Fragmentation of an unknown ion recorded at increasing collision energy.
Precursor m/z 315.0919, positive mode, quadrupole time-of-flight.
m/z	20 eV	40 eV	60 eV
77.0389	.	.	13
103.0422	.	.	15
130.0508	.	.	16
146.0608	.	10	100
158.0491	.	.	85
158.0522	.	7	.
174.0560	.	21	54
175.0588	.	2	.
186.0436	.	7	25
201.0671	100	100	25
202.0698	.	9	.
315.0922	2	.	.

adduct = [M+H]+
fragments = 201.0671 C11H9N2O2+, 186.0436 C10H6N2O2+, 158.0491 C9H6N2O+, 130.0508 C8H6N2+, 77.0389 C6H5+
formula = C15H14N4O2S
smiles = COc1ccc(-c2n[nH]cc2C(=O)NCc2cscn2)cc1
